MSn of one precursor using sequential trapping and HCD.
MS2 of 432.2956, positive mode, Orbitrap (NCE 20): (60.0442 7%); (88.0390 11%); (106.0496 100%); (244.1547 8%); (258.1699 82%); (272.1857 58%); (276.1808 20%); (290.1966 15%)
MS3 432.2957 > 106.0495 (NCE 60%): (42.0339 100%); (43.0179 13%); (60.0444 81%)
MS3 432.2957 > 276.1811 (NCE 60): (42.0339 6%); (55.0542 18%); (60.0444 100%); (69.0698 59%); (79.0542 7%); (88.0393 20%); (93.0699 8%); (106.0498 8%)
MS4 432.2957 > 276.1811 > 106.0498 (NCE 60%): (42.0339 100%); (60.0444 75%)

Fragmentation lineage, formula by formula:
C22H42NO7+ -(C19H34O4)-> C3H8NO3+
C22H42NO7+ -(C9H16O2)-> C13H26NO5+ -(C10H18O2)-> C3H8NO3+
adduct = [M+H]+
formula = C22H41NO7
class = Organic acids and derivatives > Carboxylic acids and derivatives > Amino acids, peptides, and analogues
smiles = CCC(C)CCC(O)CC(=O)OC(CCCCC(C)C)CC(=O)NC(CO)C(=O)O
